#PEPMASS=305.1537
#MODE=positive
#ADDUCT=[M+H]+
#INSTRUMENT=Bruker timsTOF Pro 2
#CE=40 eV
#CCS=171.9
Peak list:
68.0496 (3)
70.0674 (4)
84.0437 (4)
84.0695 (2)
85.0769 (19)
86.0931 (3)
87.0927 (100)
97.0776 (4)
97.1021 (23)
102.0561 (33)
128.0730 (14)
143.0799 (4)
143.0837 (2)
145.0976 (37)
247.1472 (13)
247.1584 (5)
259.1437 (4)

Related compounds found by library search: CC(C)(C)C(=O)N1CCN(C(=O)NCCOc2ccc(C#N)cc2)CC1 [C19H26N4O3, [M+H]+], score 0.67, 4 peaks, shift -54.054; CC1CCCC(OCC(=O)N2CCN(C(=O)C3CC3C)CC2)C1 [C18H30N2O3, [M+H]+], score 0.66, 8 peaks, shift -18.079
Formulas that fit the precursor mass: C13H24N2O4S (+2.5 ppm), C10H22F2N2O6 (+6.0 ppm), C14H25O5P (+8.1 ppm), C8H22F2N6O2S (-9.5 ppm); 29 CHNOPSFCl formulas within 10 ppm
Elemental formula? C13H24N2O4S
Major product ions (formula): 145.0976 C6H13N2O2+; 102.0561 C4H8NO2+; 87.0927 C4H11N2+
Key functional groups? amide, alcohol, sulfonamide, piperazine
Putative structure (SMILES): OCC(=O)N1CCN(S(=O)(=O)CC2CCCCC2)CC1
